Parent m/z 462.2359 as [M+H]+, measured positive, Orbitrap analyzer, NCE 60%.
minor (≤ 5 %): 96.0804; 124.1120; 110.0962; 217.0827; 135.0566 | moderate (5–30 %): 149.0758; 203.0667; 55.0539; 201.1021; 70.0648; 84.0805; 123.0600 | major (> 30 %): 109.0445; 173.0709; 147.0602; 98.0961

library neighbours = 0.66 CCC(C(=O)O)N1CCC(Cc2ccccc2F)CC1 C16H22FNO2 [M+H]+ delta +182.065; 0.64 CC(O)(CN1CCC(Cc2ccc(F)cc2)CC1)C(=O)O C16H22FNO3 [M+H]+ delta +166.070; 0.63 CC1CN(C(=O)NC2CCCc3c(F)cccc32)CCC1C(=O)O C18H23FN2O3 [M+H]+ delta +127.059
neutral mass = 461.2279
candidate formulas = C16H32F4N7O2P (-1.1 ppm), C28H29F2N3O (+1.6 ppm), C17H37F2N5O3S2 (-4.3 ppm); 75 CHNOPSFCl formulas within 5 ppm
formula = C28H29F2N3O
fragments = 173.0709 C10H9N2O+, 147.0602 C10H8F+, 109.0445 C7H6F+
class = Benzene and substituted derivatives / Diphenylmethanes
groups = tertiary amine; benzene ring; piperidine; imidazole; aryl fluoride
name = pimozide
smiles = O=c1[nH]c2ccccc2n1C1CCN(CCCC(c2ccc(F)cc2)c2ccc(F)cc2)CC1
